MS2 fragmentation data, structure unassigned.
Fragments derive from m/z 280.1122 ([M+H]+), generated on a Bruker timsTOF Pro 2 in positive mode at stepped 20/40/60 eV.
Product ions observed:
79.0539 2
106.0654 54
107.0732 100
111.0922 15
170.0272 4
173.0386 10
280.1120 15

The [M+H]+ assignment implies a neutral mass of 280.1122 - 1.0073 = 279.1049 Da.
Taking C13H17N3O2S from the 24 candidates at 10 ppm (+2.8 ppm error, RDBE 7).
Main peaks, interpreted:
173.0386 C6H9N2O2S+, loss of C7H9N
170.0272 C7H8NO2S+, loss of C6H10N2
111.0922 C6H11N2+, loss of C7H7NO2S
107.0732 C7H9N+, loss of C6H9N2O2S
106.0654 C7H8N+, loss of C6H10N2O2S
The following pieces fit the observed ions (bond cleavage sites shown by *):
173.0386 *S(=O)(=O)c1cn(CCC)cn1
170.0272 *S(=O)(=O)Nc1cccc(C)c1
111.0922 *c1cn(CCC)cn1
107.0732 *Nc1cccc(C)c1
Solution: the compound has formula C13H17N3O2S and SMILES CCCn1cnc(S(=O)(=O)Nc2cccc(C)c2)c1.
